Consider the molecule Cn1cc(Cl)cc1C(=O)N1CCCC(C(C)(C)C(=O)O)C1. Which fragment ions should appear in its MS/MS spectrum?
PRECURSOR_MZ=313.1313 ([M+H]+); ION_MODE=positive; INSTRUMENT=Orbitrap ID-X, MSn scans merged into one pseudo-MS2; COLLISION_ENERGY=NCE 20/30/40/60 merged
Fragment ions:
51.0229 33
72.9839 10
78.0338 22
79.0416 17
86.9995 29
96.0443 4
114.0105 15
142.0055 100
154.1226 8
267.1261 7
295.1210 6
313.1315 13
